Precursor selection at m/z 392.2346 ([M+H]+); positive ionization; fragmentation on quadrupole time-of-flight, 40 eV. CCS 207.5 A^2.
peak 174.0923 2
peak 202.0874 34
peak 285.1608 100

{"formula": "C24H29N3O2", "precursor_ion": "C24H30N3O2+", "smiles": "CN(CC1CCCN1C(=O)c1ccc(CN2CCCC2=O)cc1)c1ccccc1", "name": "1-{[4-(2-{[methyl(phenyl)amino]methyl}pyrrolidine-1-carbonyl)phenyl]methyl}pyrrolidin-2-one"}
